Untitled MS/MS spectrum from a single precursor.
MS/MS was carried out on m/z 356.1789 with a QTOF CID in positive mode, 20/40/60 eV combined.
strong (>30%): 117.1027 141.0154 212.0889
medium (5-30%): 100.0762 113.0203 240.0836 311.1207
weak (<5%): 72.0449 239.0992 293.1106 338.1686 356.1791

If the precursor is [M+H]+, then M = 356.1789 - 1.0073 = 355.1716 Da.
Considering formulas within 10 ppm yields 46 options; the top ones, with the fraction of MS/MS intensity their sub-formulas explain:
C12H21N9O4 -0.1 ppm, 100%
C17H23F2N3O3 +2.5 ppm, 99%
C11H25N5O8 +3.7 ppm, 100%
Tie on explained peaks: C17H23F2N3O3 vs C12H21N9O4. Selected C17H23F2N3O3 at +2.5 ppm, RDBE 7.
Taking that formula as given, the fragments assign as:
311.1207 C15H17F2N2O3+, loss of dimethylamine or ethylamine (C2H7N)
240.0836 C12H12F2NO2+, loss of C5H12N2O
212.0889 C11H12F2NO+, loss of C6H12N2O2
141.0154 C7H3F2O+, loss of C10H21N3O2
117.1027 C5H13N2O+, loss of C12H11F2NO2
113.0203 C6H3F2+, loss of C11H21N3O3
100.0762 C5H10NO+, loss of C12H14F2N2O2
Result: 2-[(2,6-difluorophenyl)formamido]-N-[2-(dimethylcarbamoyl)ethyl]-3-methylbutanamide | C17H23F2N3O3 | CC(C)C(NC(=O)c1c(F)cccc1F)C(=O)NCCC(=O)N(C)C
